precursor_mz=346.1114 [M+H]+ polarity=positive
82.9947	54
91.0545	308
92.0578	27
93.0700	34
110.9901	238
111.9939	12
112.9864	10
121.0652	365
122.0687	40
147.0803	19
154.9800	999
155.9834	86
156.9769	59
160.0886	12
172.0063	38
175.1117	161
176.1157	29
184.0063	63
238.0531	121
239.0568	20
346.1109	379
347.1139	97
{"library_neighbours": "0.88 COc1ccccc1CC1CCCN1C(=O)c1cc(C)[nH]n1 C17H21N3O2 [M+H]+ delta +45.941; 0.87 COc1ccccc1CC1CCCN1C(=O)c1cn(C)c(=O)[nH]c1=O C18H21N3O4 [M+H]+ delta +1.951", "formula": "C18H19NO4S", "fragments": "238.0531 C11H12NO3S+; 184.0063 C7H6NO3S+; 175.1117 C12H15O+; 154.9800 C6H3O3S+; 121.0652 C8H9O+; 110.9901 C5H3OS+; 91.0545 C7H7+; 82.9947 C4H3S+", "rdbe": "10", "smiles": "COc1ccccc1CC1CCCN1C(=O)c1ccc(C(=O)O)s1", "instrument": "Bruker timsTOF Pro 2", "collision_energy": "20/40/60 eV combined", "ccs": "179.0"}
